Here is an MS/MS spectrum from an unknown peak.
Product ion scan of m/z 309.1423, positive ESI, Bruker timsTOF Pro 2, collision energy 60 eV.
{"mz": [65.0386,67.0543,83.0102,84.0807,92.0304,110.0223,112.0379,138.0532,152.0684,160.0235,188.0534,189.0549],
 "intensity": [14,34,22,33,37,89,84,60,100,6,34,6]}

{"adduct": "[M+H]+", "formula": "C13H19F3N2O3", "name": "2-oxo-N-[(1r,3s)-3-hydroxy-3-methylcyclobutyl]-1-(2,2,2-trifluoroethyl)piperidine-3-carboxamide", "smiles": "CC1(O)CC(NC(=O)C2CCCN(CC(F)(F)F)C2=O)C1"}
